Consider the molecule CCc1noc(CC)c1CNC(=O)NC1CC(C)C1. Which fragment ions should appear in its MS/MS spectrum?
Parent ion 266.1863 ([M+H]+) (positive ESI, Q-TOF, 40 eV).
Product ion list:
77.039 [24] / 80.050 [28] / 82.066 [78] / 110.061 [44] / 110.098 [35] / 126.092 [100] / 138.092 [22] / 181.097 [49]
